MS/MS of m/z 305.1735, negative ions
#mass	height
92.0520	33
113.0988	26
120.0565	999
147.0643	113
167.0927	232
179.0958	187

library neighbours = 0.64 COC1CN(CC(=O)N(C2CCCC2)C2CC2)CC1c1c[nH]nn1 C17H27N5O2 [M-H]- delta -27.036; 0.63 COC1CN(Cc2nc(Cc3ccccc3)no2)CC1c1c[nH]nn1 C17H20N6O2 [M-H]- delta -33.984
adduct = [M-H]-
neutral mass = 306.1804
formula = C14H22N6O2
fragments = 179.0958 C8H11N4O-; 167.0927 C7H11N4O-; 120.0565 C6H6N3-; 92.0520 C6H6N-
groups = methoxy; tertiary amine; pyrrolidine
smiles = COC1CN(Cc2nc(CC(C)C)no2)CC1c1c[nH]nn1
instrument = Bruker timsTOF Pro 2
collision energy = 40 eV
ccs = 183.1
